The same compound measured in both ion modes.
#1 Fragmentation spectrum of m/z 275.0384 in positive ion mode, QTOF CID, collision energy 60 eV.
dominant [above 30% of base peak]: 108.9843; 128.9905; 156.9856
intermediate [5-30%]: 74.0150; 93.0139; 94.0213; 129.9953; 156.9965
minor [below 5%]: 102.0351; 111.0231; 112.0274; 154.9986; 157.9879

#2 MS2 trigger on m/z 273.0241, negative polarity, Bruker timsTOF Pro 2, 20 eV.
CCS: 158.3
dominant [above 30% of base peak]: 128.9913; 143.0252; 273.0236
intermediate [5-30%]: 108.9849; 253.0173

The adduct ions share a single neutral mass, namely 274.0311 from 275.0384 as [M+H]+, 274.0314 from 273.0241 as [M-H]-.
So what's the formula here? C14H8ClFN2O
Main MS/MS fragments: from the [M-H]- precursor, 253.0173 C14H6ClN2O-; 143.0252 C8H3N2O-; 128.9913 C6H3ClF-; 108.9849 C6H2Cl-
Name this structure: 4-chloro-N-(3-cyanophenyl)-2-fluorobenzamide
Connectivity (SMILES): N#Cc1cccc(NC(=O)c2ccc(Cl)cc2F)c1
